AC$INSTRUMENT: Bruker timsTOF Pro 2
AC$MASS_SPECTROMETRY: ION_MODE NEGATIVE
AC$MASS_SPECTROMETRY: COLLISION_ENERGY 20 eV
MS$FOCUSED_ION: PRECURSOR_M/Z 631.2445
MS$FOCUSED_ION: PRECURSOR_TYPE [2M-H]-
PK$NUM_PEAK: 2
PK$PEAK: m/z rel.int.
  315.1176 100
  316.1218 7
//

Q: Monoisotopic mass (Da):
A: 316.1245
Q: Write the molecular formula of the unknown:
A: C17H20N2O2S
